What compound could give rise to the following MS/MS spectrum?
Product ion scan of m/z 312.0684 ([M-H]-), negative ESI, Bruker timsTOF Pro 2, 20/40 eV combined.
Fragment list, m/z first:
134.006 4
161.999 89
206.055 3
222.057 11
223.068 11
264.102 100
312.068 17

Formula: C17H15NO3S
Smiles: N#Cc1ccc(CS(=O)c2ccc3c(c2)OCCCO3)cc1
